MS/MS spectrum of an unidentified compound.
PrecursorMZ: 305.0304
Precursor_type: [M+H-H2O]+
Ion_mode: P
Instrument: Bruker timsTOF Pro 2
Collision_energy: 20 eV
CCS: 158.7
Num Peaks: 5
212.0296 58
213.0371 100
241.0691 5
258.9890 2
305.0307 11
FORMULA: C15H14O4S2
GROUPS: carboxylic acid; sulfone; benzene ring
SMILES: CCS(=O)(=O)c1ccc(Sc2ccccc2C(=O)O)cc1
NAME: 2-{[4-(ethanesulfonyl)phenyl]sulfanyl}benzoic acid
